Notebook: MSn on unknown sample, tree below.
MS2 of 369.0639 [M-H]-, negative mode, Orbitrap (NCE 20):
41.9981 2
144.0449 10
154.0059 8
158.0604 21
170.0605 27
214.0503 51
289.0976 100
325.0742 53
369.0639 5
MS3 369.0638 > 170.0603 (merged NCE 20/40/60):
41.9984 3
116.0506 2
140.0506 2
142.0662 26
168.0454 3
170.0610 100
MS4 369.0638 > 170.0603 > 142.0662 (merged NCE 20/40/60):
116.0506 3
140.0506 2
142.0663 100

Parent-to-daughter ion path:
C19H14ClN2O4- -(C8H6ClNO3)-> C11H8NO- -(CO)-> C10H8N-
- Molecular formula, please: C19H15ClN2O4
- In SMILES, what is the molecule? c1cccc(C(=O)NC(Cc2cc(=O)[nH]c3ccccc23)C(=O)O)c1Cl
